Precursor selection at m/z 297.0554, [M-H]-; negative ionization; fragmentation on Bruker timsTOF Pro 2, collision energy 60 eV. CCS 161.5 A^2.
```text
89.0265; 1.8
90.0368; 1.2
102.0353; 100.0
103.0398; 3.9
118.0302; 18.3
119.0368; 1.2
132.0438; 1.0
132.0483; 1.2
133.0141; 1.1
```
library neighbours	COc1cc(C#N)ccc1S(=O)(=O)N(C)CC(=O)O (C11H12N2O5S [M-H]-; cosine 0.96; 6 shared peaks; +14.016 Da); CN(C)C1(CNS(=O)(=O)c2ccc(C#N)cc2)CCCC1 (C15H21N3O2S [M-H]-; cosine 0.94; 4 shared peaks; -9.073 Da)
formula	C12H14N2O5S
smiles	COc1cc(C#N)ccc1S(=O)(=O)N(C)C(C)C(=O)O
